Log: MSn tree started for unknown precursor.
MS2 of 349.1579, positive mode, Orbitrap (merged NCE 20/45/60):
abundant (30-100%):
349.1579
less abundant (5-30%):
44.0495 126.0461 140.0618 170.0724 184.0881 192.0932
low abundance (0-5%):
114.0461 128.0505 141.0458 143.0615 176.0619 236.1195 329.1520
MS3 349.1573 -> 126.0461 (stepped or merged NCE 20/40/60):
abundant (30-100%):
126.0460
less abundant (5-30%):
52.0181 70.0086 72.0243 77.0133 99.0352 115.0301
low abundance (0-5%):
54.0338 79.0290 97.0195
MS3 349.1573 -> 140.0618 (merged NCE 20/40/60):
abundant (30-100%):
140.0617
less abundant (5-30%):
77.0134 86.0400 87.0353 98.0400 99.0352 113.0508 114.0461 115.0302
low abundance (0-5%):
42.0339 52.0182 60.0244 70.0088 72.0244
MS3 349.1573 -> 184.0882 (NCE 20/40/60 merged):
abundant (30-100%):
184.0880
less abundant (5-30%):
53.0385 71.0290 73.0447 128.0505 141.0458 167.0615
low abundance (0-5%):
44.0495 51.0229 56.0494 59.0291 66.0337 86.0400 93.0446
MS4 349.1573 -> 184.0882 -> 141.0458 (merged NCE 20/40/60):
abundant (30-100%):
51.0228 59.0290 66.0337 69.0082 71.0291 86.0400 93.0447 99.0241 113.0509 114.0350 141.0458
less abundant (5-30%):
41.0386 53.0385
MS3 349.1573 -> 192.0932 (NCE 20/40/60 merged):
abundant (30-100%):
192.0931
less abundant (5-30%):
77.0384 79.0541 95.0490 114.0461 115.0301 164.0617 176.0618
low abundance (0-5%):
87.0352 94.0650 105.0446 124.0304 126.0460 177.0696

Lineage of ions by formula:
C16H19F2N6O+ -(C11H14FN3O)-> C5H5FN3+
C16H19F2N6O+ -(C10H12FN3O)-> C6H7FN3+
C16H19F2N6O+ -(C8H8FN3)-> C8H11FN3O+ -(C2H5N)-> C6H6FN2O+
C16H19F2N6O+ -(C6H8FN3O)-> C10H11FN3+
1. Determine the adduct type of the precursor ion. [M+H]+
2. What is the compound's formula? C16H18F2N6O
3. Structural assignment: N1(c2ncc(F)cn2)CC2CN(c3nc(CC)c(F)c(=O)[nH]3)CC2C1
